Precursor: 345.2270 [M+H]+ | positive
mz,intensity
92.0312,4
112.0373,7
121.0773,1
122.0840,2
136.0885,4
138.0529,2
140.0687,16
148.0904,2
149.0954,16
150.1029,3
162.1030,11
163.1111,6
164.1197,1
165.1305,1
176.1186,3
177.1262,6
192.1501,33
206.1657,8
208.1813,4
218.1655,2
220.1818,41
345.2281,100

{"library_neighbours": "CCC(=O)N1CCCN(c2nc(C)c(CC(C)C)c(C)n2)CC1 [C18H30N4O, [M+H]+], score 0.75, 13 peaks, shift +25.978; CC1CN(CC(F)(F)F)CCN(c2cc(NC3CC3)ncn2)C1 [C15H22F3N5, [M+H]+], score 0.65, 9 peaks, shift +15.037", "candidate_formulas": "C12H25FN10O (+0.1 ppm), C16H32ClF3N2 (-2.6 ppm), C17H27F3N4 (+2.7 ppm), C16H31F3O4 (+6.6 ppm), C19H30F2O3 (+9.9 ppm); 26 CHNOPSFCl formulas within 10 ppm", "formula": "C17H27F3N4", "precursor_ion": "C17H28F3N4+", "fragments": "220.1818 C13H22N3+; 206.1657 C12H20N3+; 192.1501 C11H18N3+; 163.1111 C9H13N3+; 162.1030 C9H12N3+; 149.0954 C8H11N3+; 140.0687 C5H9F3N+; 112.0373 C3H5F3N+", "smiles": "c1(N2CCCN(CC(F)(F)F)CC2)nc(C)c(CC(C)C)c(C)n1", "name": "1-[4,6-dimethyl-5-(2-methylpropyl)pyrimidin-2-yl]-4-(2,2,2-trifluoroethyl)-1,4-diazepane", "instrument": "Bruker timsTOF Pro 2", "collision_energy": "stepped 20/40/60 eV"}
